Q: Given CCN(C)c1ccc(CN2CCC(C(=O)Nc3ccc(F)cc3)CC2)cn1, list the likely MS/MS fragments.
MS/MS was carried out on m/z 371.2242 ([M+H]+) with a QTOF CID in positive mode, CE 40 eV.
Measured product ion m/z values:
    151.123/30%
    149.108/100%
    137.108/3%
    134.086/3%
    123.091/2%
    122.096/2%
    121.076/5%
    94.066/4%
